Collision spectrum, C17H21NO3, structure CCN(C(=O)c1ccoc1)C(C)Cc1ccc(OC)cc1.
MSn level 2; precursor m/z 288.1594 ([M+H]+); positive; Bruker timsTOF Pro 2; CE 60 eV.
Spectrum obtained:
65.039=0.026 C5H5+, 77.039=0.203 C6H5+, 78.046=0.132 C6H6+, 91.054=0.594 C7H7+, 94.041=0.031 C6H6O+, 95.013=0.040 C5H3O2+, 106.041=0.047 C7H6O+, 108.057=0.024 C7H8O+, 115.055=0.040 C9H7+, 119.050=0.073 C8H7O+, 121.065=1.000 C8H9O+, 134.073=0.065 C9H10O+
Ion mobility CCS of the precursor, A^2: 162.7
